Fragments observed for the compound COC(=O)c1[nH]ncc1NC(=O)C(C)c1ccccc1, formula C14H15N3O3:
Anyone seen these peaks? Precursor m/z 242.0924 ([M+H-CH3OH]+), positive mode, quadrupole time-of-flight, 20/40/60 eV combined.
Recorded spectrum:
+++ [>30%]	105.0705 [C8H9+]; 242.0908
++ [5-30%]	79.0554 [C6H7+]; 90.0482 [C7H6+]; 102.0463 [C8H6+]; 103.0552 [C8H7+]; 136.0512 [C6H6N3O+]; 165.0502; 171.0927; 197.0720 [C12H9N2O+]
CCS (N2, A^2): 153.1
